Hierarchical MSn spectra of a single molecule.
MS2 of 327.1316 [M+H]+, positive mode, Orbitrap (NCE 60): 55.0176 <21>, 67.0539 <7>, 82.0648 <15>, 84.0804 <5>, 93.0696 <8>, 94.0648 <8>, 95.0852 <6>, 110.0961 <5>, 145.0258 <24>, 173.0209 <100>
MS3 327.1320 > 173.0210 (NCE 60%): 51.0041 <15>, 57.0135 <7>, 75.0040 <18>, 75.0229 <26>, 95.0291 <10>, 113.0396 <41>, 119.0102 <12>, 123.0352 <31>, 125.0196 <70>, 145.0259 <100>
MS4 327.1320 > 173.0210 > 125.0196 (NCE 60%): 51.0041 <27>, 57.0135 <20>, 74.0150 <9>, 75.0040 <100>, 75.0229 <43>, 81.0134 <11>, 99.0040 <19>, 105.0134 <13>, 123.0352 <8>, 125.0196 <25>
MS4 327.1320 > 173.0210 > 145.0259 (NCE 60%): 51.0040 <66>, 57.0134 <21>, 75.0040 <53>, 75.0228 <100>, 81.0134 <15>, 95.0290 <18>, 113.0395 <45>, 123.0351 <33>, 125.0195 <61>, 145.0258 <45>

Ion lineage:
C16H18F3N2O2+ -(C8H14N2O)-> C8H4F3O+ -(CHFO)-> C7H3F2+
C16H18F3N2O2+ -(C8H14N2O)-> C8H4F3O+ -(CO)-> C7H4F3+
{"formula": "C16H17F3N2O2", "smiles": "O=C1CCC(NC(=O)c2cccc(C(F)F)c2F)C2(CCC2)N1"}
